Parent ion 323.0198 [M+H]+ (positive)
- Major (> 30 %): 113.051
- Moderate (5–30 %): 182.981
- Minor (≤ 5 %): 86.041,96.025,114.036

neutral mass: 322.0117
formula: C14H12BrFN2O
smiles: Cc1ccc(CC(=O)Nc2ccncc2F)cc1Br
instrument: Bruker timsTOF Pro 2
collision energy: 40 eV
